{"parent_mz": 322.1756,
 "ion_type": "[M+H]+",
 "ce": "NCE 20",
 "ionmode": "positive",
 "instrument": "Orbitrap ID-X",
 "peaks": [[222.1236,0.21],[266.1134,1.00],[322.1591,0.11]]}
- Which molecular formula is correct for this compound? C16H23N3O4
- Give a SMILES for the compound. COC(=O)c1ccc(N2CCC(NC(=O)OC(C)(C)C)C2)nc1
